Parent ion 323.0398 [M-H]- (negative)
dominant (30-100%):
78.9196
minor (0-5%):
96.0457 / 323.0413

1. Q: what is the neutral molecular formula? C14H17BrN2O2
2. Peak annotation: 78.9196 Br-
3. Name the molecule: 3-bromo-5-methyl-N-(1-methyl-6-oxopiperidin-3-yl)benzamide
4. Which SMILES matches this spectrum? Cc1cc(Br)cc(C(=O)NC2CCC(=O)N(C)C2)c1
5. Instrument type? Bruker timsTOF Pro 2
6. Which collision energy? 40 eV
7. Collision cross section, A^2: 174.0
